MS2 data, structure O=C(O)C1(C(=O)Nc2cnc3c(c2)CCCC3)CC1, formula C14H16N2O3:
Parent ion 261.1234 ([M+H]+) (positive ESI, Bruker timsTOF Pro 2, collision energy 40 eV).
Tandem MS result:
147.056, 3% C8H7N2O+ | 149.108, 10% C9H13N2+ | 173.071, 2% C10H9N2O+ | 175.087, 100% C10H11N2O+ | 189.139, 4% C12H17N2+ | 199.123, 2% C13H15N2+ | 217.133, 3% C13H17N2O+ | 243.113, 9% C14H15N2O2+
CCS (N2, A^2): 162.0
